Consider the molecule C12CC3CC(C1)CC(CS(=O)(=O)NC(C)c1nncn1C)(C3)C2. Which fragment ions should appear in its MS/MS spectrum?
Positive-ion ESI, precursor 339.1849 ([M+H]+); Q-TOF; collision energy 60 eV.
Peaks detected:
LARGE [30-100%]: m/z 77.039 79.055 [C6H7+] 81.070 [C6H9+] 84.056 [C3H6N3+] 91.055 93.070 [C7H9+] 107.086 [C8H11+] 149.133 [C11H17+]
Collision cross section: 184.7
